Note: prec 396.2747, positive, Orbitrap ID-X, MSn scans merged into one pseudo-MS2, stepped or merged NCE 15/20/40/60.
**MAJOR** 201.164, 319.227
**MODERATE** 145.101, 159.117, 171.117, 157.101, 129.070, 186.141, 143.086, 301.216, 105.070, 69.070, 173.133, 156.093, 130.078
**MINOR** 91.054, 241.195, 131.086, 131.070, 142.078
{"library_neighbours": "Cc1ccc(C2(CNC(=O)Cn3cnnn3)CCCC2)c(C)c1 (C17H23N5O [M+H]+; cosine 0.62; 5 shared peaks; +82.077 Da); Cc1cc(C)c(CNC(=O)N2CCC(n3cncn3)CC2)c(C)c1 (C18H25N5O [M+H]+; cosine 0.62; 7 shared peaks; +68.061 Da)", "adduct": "[M+NH4]+", "neutral_mass": "378.2406", "candidate_formulas": "C18H30F4N4 (+0.6 ppm), C22H34O5 (+0.7 ppm), C13H28F2N10O (-1.8 ppm), C17H35ClN4O3 (+2.9 ppm), C23H35FOS (+4.3 ppm); 17 CHNOPSFCl formulas within 5 ppm", "formula": "C22H34O5", "np_class": "Terpenoids / Diterpenoids", "smiles": "CC(=O)OCC1=CCC2C(C)(C)CCCC2(C)C12CCC(C)(CC(=O)O)O2", "name": "17-Acetoxygrindelic acid", "reported_from": "Grindelia hirsutula, Grindelia camporum, Grindelia stricta, Grindelia squarrosa and 2 more"}
